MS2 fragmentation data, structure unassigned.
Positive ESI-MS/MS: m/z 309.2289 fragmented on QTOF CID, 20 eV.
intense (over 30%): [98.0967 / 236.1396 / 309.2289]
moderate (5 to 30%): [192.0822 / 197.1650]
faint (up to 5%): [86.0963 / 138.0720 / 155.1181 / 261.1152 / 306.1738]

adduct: [M+H]+
formula: C16H28N4O2
smiles: Cc1cc(CNC(=O)N2CCC(CN(C)C(C)C)CC2)on1
